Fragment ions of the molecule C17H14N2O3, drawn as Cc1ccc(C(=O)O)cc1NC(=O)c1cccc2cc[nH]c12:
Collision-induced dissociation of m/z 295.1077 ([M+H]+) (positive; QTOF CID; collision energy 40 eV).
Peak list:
strong (>30%): 116.050 [C8H6N+] 144.045 [C9H6NO+]
medium (5-30%): 118.066 [C8H8N+] 89.039 [C7H5+]
weak (<5%): 134.061 [C8H8NO+] 106.066 [C7H8N+] 91.055 [C7H7+] 150.056 [C8H8NO2+] 107.050 [C7H7O+] 135.045 [C8H7O2+]
CCS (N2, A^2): 171.4
